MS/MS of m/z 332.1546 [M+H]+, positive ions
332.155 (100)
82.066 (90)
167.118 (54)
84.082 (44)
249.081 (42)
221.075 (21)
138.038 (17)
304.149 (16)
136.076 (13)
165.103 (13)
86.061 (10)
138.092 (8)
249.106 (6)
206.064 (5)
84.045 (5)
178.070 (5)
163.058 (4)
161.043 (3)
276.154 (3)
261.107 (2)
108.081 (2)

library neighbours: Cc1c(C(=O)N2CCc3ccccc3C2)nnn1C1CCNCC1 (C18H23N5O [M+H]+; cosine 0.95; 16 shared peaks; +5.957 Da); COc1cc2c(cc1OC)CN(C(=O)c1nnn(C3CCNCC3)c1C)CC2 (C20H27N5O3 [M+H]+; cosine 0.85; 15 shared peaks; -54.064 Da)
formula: C16H21N5OS
precursor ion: C16H22N5OS+
fragments: 249.081 C11H13N4OS+, 138.038 C7H8NS+, 86.061 C4H8NO+, 84.082 C5H10N+, 84.045 C4H6NO+, 82.066 C5H8N+
diagnostic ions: 84.082 = tetrahydropyridinium (piperidine type)
smiles: Cc1c(C(=O)N2CCc3sccc3C2)nnn1C1CCNCC1
name: 4-(5-methyl-4-{4H,5H,6H,7H-thieno[3,2-c]pyridine-5-carbonyl}-1H-1,2,3-triazol-1-yl)piperidine
instrument: Bruker timsTOF Pro 2
collision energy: 20 eV
ccs: 191.2
